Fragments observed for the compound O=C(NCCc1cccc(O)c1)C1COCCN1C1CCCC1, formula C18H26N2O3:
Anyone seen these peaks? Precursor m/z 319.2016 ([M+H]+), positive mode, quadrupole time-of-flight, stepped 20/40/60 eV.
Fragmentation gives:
154.124	100	C9H16NO+
319.202	48	C18H27N2O3+
86.060	33	C4H8NO+
251.140	6	C13H19N2O3+
121.066	4	C8H9O+
138.092	3	C8H12NO+
